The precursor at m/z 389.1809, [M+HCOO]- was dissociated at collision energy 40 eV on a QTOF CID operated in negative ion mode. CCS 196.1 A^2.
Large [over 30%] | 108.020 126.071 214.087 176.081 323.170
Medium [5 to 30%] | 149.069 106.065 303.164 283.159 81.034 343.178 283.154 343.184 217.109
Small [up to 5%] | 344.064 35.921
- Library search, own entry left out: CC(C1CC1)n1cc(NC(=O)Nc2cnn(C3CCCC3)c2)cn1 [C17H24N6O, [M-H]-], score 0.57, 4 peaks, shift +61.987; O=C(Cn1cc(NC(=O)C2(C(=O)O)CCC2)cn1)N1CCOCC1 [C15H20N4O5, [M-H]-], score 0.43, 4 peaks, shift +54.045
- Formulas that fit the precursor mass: C11H29N4O6P (+0.7 ppm), C16H23F3N4O (+0.9 ppm), C15H27F3O5 (+4.8 ppm); 46 CHNOPSFCl formulas within 10 ppm
- Neutral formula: C16H23F3N4O
- Which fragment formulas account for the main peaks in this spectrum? 176.081 C9H10N3O-, 126.071 C7H9FN-, 108.020 C4H2N3O-
- Translate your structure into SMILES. N(C(=O)N1CCC(C(F)(F)F)C1(C)C)c1cnn(C(C)C2CC2)c1
- Identify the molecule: N-[1-(1-cyclopropylethyl)-1H-pyrazol-4-yl]-2,2-dimethyl-3-(trifluoromethyl)pyrrolidine-1-carboxamide
